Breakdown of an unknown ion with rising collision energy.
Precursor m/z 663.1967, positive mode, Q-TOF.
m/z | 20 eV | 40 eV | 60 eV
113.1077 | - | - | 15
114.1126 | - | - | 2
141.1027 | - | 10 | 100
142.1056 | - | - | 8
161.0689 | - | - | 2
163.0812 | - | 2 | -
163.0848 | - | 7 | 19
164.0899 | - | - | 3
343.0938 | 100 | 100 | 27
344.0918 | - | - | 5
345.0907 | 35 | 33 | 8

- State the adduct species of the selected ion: [2M+Na]+
- Assigned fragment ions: 163.0848 C7H12N2NaO+, 141.1027 C7H13N2O+, 113.1077 C6H13N2+
- State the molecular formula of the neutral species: C15H17ClN4O2
- Structure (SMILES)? CN1CCC(N(C)Cc2nc(-c3cccc(Cl)c3)no2)C1=O
